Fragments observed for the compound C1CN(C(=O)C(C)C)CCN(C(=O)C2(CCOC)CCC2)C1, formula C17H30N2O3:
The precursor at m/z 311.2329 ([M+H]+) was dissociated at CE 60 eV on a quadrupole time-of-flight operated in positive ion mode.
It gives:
moz = np.array([124.0764,84.0812,83.0858,81.0703,79.0547,77.0390])
intensity = np.array([3,5,3,100,99,23])
annotation = ["C7H10NO+","C5H10N+","C6H11+","C6H9+","C6H7+","C6H5+"]
CCS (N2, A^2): 170.2
